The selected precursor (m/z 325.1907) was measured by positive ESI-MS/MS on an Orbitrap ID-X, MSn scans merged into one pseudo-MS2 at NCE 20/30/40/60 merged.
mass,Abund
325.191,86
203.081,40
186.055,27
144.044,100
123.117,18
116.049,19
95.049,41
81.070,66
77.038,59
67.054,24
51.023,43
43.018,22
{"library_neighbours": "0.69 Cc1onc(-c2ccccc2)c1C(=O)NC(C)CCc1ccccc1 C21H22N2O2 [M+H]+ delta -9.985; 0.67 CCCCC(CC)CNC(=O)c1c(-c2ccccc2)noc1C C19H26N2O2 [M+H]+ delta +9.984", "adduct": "[M+H]+", "candidate_formulas": "C20H24N2O2 (-1.1 ppm), C15H25ClN6 (+1.5 ppm), C15H24F4N2O (+2.9 ppm); 13 CHNOPSFCl formulas within 5 ppm", "formula": "C20H24N2O2", "fragments": "203.081 C11H11N2O2+; 186.055 C11H8NO2+; 144.044 C9H6NO+; 116.049 C8H6N+; 81.070 C6H9+; 77.038 C6H5+; 67.054 C5H7+; 51.023 C4H3+", "groups": "amide, benzene ring", "smiles": "O=C(NC(C)C1CC2CCC1C2)c1c(-c2ccccc2)noc1C"}
